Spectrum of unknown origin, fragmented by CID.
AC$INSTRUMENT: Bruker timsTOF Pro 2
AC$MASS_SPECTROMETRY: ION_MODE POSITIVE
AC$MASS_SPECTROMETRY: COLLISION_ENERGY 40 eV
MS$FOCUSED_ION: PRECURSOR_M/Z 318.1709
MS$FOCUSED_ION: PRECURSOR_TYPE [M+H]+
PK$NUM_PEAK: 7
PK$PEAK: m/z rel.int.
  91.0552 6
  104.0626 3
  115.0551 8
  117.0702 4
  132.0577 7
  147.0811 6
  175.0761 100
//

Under [M+H]+, neutral M equals 318.1709 - 1.0073 = 317.1636 Da.
Searched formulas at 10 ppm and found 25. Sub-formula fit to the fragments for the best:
C9H25FN5O4P +2.5 ppm, 87%
C18H23NO4 +2.9 ppm, 100%
C8H21F2N7O4 +4.1 ppm, 84%
Scoring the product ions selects C18H23NO4 (mass error +2.9 ppm, RDBE 8).
Given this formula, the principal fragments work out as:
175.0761 C11H11O2+, loss of C7H13NO2
147.0811 C10H11O+, loss of C8H13NO3
132.0577 C9H8O+, loss of C9H16NO3
117.0702 C9H9+, loss of C9H15NO4
115.0551 C9H7+, loss of C9H17NO4
91.0552 C7H7+, loss of C11H17NO4; benzyl/tropylium
What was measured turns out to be CCOC(=O)C1CCCN1C(=O)c1ccc(OC)c(C2CC2)c1, i.e. C18H23NO4.
